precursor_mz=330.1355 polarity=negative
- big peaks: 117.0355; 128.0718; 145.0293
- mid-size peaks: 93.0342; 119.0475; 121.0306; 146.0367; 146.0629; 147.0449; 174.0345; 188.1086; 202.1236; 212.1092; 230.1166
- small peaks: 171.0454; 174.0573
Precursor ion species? [M-H]-
Exact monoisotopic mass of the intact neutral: 331.1420
Neutral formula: C18H21NO5
For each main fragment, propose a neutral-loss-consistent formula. 146.0367 C9H6O2-; 145.0293 C9H5O2-; 128.0718 C6H10NO2-; 121.0306 C7H5O2-; 117.0355 C8H5O-
Which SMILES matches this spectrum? N1(C(=O)C2CC2c2ccc3c(c2)OCCO3)CCCCC1C(=O)O
MS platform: Bruker timsTOF Pro 2
Energy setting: 60 eV
Collision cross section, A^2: 190.2
